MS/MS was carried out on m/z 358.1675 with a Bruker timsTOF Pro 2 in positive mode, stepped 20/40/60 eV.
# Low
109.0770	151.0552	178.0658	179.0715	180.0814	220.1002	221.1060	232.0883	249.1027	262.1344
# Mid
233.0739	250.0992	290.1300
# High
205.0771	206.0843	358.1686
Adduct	[M+H]+
Formula	C21H19N5O
Fragments	290.1300 C18H16N3O+; 250.0992 C15H12N3O+; 233.0739 C15H9N2O+; 232.0883 C15H10N3+; 206.0843 C14H10N2+; 205.0771 C14H9N2+
Rdbe	15
Smiles	CC(Cn1cccn1)NC(=O)c1cc(-c2ccncc2)nc2ccccc12
Name	N-[1-(1H-pyrazol-1-yl)propan-2-yl]-2-(pyridin-4-yl)quinoline-4-carboxamide
